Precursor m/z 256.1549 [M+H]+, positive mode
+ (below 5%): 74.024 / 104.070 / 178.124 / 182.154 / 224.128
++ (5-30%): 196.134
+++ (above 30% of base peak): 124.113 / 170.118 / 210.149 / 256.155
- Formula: C13H21NO4
- Parent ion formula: C13H22NO4+
- Annotated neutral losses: CH2O2 (formic acid (or H2O + CO)) to 210.149
- Elucidated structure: COC(C)C(=O)N1C(C(=O)O)CC2CCCCC21
- Name: 1-(2-methoxypropanoyl)-octahydro-1H-indole-2-carboxylic acid
- Which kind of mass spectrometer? Bruker timsTOF Pro 2
- Collision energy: 20 eV
- CCS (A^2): 154.3
